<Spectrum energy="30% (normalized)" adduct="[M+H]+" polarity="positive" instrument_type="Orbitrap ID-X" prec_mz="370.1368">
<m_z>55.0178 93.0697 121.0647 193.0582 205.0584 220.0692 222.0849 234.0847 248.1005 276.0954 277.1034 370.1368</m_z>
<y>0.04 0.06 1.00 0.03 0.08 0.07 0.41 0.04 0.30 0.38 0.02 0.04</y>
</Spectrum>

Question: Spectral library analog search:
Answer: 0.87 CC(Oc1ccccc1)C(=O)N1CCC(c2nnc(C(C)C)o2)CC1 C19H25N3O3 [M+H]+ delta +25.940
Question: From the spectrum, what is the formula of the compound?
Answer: C17H18F3N3O3
Question: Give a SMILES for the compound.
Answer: CC(Oc1ccccc1)C(=O)N1CCCC(c2nnc(C(F)(F)F)o2)C1
